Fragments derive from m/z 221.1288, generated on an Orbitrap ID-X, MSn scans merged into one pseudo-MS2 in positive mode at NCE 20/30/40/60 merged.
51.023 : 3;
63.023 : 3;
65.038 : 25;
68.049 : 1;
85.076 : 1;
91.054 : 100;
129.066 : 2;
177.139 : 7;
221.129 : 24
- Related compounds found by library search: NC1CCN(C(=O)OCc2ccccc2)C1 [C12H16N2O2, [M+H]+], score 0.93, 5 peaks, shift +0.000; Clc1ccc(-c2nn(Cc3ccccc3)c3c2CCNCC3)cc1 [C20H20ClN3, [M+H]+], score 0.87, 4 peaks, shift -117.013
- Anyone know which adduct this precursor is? [M+H]+
- Uncharged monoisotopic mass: 220.1212
- Candidate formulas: C12H16N2O2 (+1.6 ppm), C9H17FN2O3 (-3.6 ppm)
- Which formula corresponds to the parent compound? C12H16N2O2
- What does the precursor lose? CO2 (carbon dioxide) to 177.139
- Telltale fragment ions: 91.054 = benzyl/tropylium
- functional_groups: secondary amine, carbamate, benzene ring, pyrrolidine
- Which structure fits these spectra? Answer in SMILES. O=C(NC1CCNC1)OCc1ccccc1
- Proposed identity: (S)-3-N-Cbz-aminopyrrolidine
